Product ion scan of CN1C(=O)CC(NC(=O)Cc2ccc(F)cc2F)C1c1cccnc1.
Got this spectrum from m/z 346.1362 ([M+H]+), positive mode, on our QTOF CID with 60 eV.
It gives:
127.036, 100 | 118.066, 77 | 147.093, 61 | 132.069, 55 | 117.058, 53 | 175.088, 48 | 91.056, 39 | 131.063, 36 | 80.051, 31 | 116.051, 31 | 106.066, 22 | 130.066, 20 | 119.065, 17 | 145.077, 16 | 160.064, 11 | 92.051, 11
